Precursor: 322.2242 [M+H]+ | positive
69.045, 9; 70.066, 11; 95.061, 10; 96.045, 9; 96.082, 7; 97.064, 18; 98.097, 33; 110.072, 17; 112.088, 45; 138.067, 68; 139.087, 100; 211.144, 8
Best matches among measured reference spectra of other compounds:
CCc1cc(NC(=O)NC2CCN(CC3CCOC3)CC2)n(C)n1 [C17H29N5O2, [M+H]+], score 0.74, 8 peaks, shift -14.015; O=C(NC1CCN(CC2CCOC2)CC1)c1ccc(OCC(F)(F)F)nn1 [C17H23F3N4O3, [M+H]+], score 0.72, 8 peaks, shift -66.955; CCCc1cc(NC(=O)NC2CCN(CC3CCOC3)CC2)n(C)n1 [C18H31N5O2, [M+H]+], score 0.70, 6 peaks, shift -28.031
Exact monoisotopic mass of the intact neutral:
321.2165
Formulas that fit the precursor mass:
C16H27N5O2 (+1.4 ppm), C13H31N5O2S (-9.1 ppm), C11H25F2N9 (-9.9 ppm); 11 CHNOPSFCl formulas within 10 ppm
Suggest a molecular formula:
C16H27N5O2
Determine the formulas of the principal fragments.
139.087 C7H11N2O+, 138.067 C6H8N3O+, 112.088 C5H10N3+, 98.097 C6H12N+, 97.064 C6H9O+
Which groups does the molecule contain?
tertiary amine, urea, piperidine, pyrazole
Give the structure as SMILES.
Cc1cc(NC(=O)NC2CCN(CC3CCOC3)CC2)n(C)n1
Which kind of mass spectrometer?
Bruker timsTOF Pro 2
Collision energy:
60 eV
CCS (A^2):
183.6
